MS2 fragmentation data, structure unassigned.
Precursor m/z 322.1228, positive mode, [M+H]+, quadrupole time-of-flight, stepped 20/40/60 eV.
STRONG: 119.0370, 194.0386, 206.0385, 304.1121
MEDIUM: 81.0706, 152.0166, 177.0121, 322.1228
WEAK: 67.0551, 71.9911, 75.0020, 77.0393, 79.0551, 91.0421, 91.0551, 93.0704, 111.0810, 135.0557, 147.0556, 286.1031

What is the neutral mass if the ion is [M+H]+? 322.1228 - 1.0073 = 321.1155 Da.
Entry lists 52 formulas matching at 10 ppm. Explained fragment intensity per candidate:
C9H18F3N3O6 +2.3 ppm, 59%
C15H19N3O3S +2.5 ppm, 93%
C14H21ClFNO4 +3.8 ppm, 61%
C13H21FNO5P +4.3 ppm, 89%
C12H17F2N3O5 +5.9 ppm, 65%
Note: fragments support C15H19N3O3S best. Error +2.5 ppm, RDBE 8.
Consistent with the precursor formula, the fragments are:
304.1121 C15H18N3O2S+, loss of water (H2O)
206.0385 C9H8N3OS+, loss of C6H12O2
194.0386 C8H8N3OS+, loss of C7H12O2
177.0121 C8H5N2OS+, loss of C7H15NO2
81.0706 C6H9+, loss of C9H11N3O3S
79.0551 C6H7+, loss of C9H13N3O3S
77.0393 C6H5+, loss of C9H15N3O3S; phenyl
Assign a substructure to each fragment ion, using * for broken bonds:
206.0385 *CNc1nnc(-c2ccc(O)cc2)s1
194.0386 *Nc1nnc(-c2ccc(O)cc2)s1
177.0121 *c1nnc(-c2ccc(O)cc2)s1
79.0551 *c1ccc(*)cc1
Correct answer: Oc1ccc(-c2nnc(NCCC3(O)CCOCC3)s2)cc1 with formula C15H19N3O3S
